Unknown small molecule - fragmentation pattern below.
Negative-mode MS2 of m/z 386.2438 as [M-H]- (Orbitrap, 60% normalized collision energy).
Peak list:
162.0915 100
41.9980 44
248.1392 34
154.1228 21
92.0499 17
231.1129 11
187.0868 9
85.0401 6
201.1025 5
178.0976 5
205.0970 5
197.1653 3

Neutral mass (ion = [M-H]-): 386.2438 + 1.0073 = 387.2511 Da.
Of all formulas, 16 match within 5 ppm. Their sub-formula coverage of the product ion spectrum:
C16H34N7O2P -0.2 ppm, 90%
C17H34ClN7O -0.7 ppm, 95%
C22H33N3O3 -2.9 ppm, 100%
C15H33N9OS -4.7 ppm, 95%
Final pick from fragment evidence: C22H33N3O3, at -2.9 ppm, RDBE 8.
Main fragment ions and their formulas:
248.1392 C13H18N3O2-, loss of C9H14O
231.1129 C13H15N2O2-, loss of C9H17NO
201.1025 C12H13N2O-, loss of C10H19NO2
187.0868 C11H11N2O-, loss of C11H21NO2
162.0915 C10H12NO-, loss of C12H20N2O2
154.1228 C9H16NO-, loss of C13H16N2O2
92.0499 C6H6N-, loss of C16H26N2O3
85.0401 C3H5N2O-, loss of C19H27NO2
41.9980 CNO-, loss of C21H32N2O2; cyanate
Compound: CC(C)C(=O)Nc1ccc(C(=O)NCCNC(=O)CCC2CCCCC2)cc1; Formula: C22H33N3O3
